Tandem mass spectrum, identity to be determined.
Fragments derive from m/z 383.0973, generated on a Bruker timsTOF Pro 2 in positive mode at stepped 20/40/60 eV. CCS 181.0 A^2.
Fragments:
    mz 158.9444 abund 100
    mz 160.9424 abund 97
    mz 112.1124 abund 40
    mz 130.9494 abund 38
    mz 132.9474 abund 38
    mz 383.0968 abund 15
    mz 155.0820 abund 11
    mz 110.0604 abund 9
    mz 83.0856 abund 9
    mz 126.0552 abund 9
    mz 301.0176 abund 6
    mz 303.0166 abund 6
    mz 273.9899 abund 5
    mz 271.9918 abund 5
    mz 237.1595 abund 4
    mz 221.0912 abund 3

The [M+H]+ assignment implies a neutral mass of 383.0973 - 1.0073 = 382.0900 Da.
Allowing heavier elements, C17H23BrN2O3 fits at +2.1 ppm (RDBE 7).
Explaining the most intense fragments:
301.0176 C11H14BrN2O3+, loss of C6H10
271.9918 C10H11BrNO3+, loss of C7H13N
158.9444 C5H4BrO+, loss of C12H20N2O2
155.0820 C7H11N2O2+, loss of C10H13BrO
130.9494 C4H4Br+, loss of C13H20N2O3
126.0552 C6H8NO2+, loss of C11H16BrNO
112.1124 C7H14N+, loss of C10H10BrNO3
110.0604 C6H8NO+, loss of C11H16BrNO2
83.0856 C6H11+, loss of C11H13BrN2O3
Matched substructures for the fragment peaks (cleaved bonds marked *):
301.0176 *N1CC(C(=O)N(C)Cc2ccc(Br)o2)CC1=O
271.9918 *C(=O)CC(*)C(=O)N(C)Cc1ccc(Br)o1
158.9444 *Cc1ccc(Br)o1
155.0820 *CN(C)C(=O)C1CC(=O)N(*)C1
Annotation: CN(Cc1ccc(Br)o1)C(=O)C1CC(=O)N(C2CCCCC2)C1, C17H23BrN2O3
